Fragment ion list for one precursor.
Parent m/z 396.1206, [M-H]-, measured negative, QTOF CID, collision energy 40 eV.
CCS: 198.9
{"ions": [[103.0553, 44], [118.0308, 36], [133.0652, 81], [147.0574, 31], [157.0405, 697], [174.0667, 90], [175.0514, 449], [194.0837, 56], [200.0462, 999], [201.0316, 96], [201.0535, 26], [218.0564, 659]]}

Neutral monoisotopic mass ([M-H]-): 396.1206 + 1.0073 = 397.1279 Da
With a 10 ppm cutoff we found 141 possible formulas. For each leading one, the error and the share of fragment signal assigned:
C13H19N9O4S -0.5 ppm, 100%
C21H23N3OS2 -1.0 ppm, 100%
C20H19N3O6 +1.2 ppm, 100%
C17H20FN3O7 -1.6 ppm, 100%
C21H15N7O2 -2.1 ppm, 100%
C20H19N3O6 and C21H15N7O2 tie on the fragments. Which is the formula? C20H19N3O6 (+1.2 ppm, RDBE 13).
My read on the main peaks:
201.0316 C10H5N2O3-, loss of C10H13NO3
200.0462 C10H6N3O2-, loss of C10H12O4
194.0837 C10H12NO3-, loss of C10H6N2O3
175.0514 C9H7N2O2-, loss of C11H11NO4
174.0667 C9H8N3O-, loss of C11H10O5
157.0405 C9H5N2O-, loss of C11H13NO5
133.0652 C9H9O-, loss of C11H9N3O5
Fragment-to-structure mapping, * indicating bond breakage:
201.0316 *C(=O)Cn1c(=O)[nH]c2ccccc2c1=O
194.0837 *NC(CC(=O)O)c1ccc(OC)cc1
175.0514 *Cn1c(=O)[nH]c2ccccc2c1=O
133.0652 *CC(*)c1ccc(OC)cc1
Hence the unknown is O(C)c1ccc(C(CC(=O)O)NC(=O)Cn2c(=O)[nH]c3ccccc3c2=O)cc1, corresponding to C20H19N3O6.
Mirror-image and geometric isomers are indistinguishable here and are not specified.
